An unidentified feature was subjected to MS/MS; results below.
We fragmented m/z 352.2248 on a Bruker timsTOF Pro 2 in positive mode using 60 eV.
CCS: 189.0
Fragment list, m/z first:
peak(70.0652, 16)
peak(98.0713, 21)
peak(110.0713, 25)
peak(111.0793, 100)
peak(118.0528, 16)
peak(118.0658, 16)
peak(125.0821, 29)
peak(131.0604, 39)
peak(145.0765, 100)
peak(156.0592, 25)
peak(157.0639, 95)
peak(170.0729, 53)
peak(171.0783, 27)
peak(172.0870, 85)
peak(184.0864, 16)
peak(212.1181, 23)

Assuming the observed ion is [M+H]+, M is 352.2248 - 1.0073 = 351.2175 Da.
Exam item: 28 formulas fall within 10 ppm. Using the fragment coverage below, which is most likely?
C19H25N7 +1.1 ppm, 96%
C16H26FN7O -2.2 ppm, 91%
C23H29NO2 -6.6 ppm, 70%
C16H29N7S -8.5 ppm, 87%
C19H30FN3S +8.8 ppm, 82%
Most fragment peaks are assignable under C19H25N7, so it is kept (+1.1 ppm, RDBE 11).
Fragment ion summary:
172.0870 C10H10N3+, loss of C9H16N4
171.0783 C10H9N3+, loss of C9H17N4
170.0729 C10H8N3+, loss of C9H18N4
157.0639 C9H7N3+, loss of C10H19N4
145.0765 C9H9N2+, loss of C10H17N5
125.0821 C5H9N4+, loss of C14H17N3
111.0793 C5H9N3+, loss of C14H17N4
Assign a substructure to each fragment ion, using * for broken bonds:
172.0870 *Cc1cnn(-c2ccncc2)c1C*
171.0783 *Cc1cnn(-c2ccncc2)c1C*
170.0729 *Cc1cnn(-c2ccncc2)c1C*
125.0821 *N(*)Cc1n[nH]c(CC)n1
The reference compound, CCc1nc(CN2Cc3cnn(-c4ccncc4)c3CC(C)(C)C2)n[nH]1, has the formula C19H25N7.
